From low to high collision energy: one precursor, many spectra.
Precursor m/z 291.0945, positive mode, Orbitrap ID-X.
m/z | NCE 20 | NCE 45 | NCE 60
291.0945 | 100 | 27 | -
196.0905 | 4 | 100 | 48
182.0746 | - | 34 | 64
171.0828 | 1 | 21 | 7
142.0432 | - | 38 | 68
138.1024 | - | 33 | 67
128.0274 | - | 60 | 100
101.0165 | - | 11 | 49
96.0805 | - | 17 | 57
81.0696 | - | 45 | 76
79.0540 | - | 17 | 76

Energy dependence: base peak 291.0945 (C10H19N4O2S2+) at low CE -> 128.0274 (C4H6N3S+) at high CE.
ADDUCT	[M+H]+
FORMULA	C10H18N4O2S2
SMILES	Cc1nsc(N2CCCCC2CNS(C)(=O)=O)n1
